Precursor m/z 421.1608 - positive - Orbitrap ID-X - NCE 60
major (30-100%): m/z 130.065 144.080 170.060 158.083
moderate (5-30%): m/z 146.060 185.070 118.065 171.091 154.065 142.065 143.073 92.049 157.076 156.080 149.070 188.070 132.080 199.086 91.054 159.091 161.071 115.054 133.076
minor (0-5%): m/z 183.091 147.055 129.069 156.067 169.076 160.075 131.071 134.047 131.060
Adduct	[M+H]+
Formula	C21H20N6O4
Smiles	Cn1nnc(-c2ccc(OCC(=O)NC(Cc3c[nH]c4ccccc34)C(=O)O)cc2)n1
